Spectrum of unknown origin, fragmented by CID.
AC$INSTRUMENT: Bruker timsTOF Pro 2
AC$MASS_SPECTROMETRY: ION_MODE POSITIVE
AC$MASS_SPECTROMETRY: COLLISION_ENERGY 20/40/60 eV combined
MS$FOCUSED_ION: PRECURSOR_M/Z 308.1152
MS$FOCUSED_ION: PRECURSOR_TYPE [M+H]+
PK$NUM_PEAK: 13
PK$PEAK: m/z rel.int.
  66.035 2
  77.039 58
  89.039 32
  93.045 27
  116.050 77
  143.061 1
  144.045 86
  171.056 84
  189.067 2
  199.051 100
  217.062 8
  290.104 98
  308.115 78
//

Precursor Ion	C16H14N5O2+
Fragments	290.104 C16H12N5O+, 199.051 C11H7N2O2+, 171.056 C10H7N2O+, 93.045 C5H5N2+, 77.039 C6H5+
Diagnostic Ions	77.039 = phenyl
Formula	C16H13N5O2
Groups	amide, benzene ring
Smiles	O=C(NCc1cnccn1)c1cnc(Oc2ccccc2)cn1
Name	5-phenoxy-N-[(pyrazin-2-yl)methyl]pyrazine-2-carboxamide
